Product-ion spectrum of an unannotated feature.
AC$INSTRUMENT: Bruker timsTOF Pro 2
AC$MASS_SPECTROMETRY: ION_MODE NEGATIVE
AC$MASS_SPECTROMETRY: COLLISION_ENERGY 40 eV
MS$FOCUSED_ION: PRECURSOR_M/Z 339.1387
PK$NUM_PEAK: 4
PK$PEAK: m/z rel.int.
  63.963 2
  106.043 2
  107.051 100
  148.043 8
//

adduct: [M-H]-
neutral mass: 340.1457
precursor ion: C16H23N2O4S-
fragments: 148.043 C5H10NO2S-, 107.051 C7H7O-
formula: C16H24N2O4S
rdbe: 6
groups: sulfone, urea, benzene ring
name: 3-methyl-N-[2-(4-methylphenoxy)propyl]-1,1-dioxo-1lambda6-thiomorpholine-4-carboxamide
smiles: Cc1ccc(OC(C)CNC(=O)N2CCS(=O)(=O)CC2C)cc1
